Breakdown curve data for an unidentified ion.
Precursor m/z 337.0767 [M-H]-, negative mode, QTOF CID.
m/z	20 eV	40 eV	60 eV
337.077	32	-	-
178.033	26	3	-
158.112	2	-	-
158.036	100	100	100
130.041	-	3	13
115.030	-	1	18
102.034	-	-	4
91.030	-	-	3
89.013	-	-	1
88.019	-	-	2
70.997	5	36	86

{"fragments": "178.033 C9H8NOS-; 158.036 C8H4N3O-; 130.041 C7H4N3-; 115.030 C7H3N2-", "formula": "C17H14N4O2S", "smiles": "Cc1ccc(-c2nc(C)c(C(=O)Nc3ccc4c[nH]nc4c3)s2)o1"}
